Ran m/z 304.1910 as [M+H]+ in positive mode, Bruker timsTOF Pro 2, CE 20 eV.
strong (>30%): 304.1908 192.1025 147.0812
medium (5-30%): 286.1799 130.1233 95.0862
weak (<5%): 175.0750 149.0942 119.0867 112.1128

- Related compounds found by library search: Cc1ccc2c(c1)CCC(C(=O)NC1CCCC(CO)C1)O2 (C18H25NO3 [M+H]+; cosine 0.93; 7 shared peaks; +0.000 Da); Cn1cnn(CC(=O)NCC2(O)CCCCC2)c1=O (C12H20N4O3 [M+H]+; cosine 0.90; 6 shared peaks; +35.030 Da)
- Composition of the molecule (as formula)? C18H25NO3
- Assign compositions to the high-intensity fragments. 286.1799 C18H24NO2+; 192.1025 C11H14NO2+; 147.0812 C10H11O+; 130.1233 C7H16NO+; 95.0862 C7H11+
- What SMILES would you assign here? Cc1cc2c(cc1C)OC(C(=O)NC1CCC(CO)CC1)C2
